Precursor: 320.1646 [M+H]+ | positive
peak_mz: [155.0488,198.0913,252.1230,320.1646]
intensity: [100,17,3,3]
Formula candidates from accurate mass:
C21H21NO2 (+0.3 ppm), C13H23ClFN5O (-0.6 ppm), C8H20F3N7O3 (-2.0 ppm), C16H21F4NO (+4.4 ppm); 15 CHNOPSFCl formulas within 5 ppm
Formula:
C21H21NO2
Which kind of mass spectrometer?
Orbitrap ID-X
CE:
20% (normalized)
